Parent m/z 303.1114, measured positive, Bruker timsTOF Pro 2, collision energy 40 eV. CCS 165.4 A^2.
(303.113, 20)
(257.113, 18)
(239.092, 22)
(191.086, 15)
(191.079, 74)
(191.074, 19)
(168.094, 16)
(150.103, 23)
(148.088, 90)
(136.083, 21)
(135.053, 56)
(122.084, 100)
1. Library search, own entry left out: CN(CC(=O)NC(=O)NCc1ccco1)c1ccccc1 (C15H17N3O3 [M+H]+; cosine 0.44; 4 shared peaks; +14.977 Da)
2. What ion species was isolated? [M+Na]+
3. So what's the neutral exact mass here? 280.1223
4. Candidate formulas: C11H22Cl2N4 (+0.1 ppm), C14H17FN2O3 (-0.5 ppm), C10H16N8S (+1.1 ppm), C14H20ClF3 (+5.8 ppm), C12H14F2N6 (-9.4 ppm); 23 CHNOPSFCl formulas within 10 ppm
5. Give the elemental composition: C14H17FN2O3
6. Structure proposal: CCN1CCN(CCOc2ccccc2F)C(=O)C1=O
